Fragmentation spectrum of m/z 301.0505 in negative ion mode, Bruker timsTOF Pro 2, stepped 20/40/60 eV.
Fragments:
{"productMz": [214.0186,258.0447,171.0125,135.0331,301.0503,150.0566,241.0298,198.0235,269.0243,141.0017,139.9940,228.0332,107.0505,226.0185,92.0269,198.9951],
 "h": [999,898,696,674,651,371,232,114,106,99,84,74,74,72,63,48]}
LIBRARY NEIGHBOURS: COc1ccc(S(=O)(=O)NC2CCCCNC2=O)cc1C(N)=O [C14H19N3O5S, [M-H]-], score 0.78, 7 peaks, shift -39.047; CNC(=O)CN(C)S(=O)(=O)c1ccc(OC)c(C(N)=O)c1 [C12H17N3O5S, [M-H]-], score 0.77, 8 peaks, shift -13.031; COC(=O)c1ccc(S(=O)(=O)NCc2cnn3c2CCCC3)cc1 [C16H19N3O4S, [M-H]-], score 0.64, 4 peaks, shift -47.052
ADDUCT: [M-H]-
NEUTRAL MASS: 302.0573
FORMULA: C11H14N2O6S
FRAGMENTS: 258.0447 C10H12NO5S-, 214.0186 C8H8NO4S-, 171.0125 C7H7O3S-, 150.0566 C8H8NO2-, 135.0331 C7H5NO2-
SMILES: COC(=O)CNS(=O)(=O)c1ccc(OC)c(C(N)=O)c1
NAME: methyl 2-(3-carbamoyl-4-methoxybenzenesulfonamido)acetate
